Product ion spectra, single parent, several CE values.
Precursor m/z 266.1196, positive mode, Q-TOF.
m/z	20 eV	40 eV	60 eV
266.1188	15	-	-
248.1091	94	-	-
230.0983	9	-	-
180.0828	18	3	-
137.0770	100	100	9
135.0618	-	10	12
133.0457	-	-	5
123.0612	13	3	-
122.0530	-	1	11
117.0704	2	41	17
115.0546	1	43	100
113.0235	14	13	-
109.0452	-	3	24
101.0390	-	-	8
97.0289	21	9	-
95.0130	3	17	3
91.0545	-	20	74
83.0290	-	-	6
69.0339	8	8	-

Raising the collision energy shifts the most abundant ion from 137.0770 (C9H10F+) to 115.0546 (C9H7+).
Q: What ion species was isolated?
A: [M+H]+
Q: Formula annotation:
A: C14H16FNO3
Q: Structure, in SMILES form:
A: Cc1cc(F)ccc1CCNC(=O)C1(C(=O)O)CC1
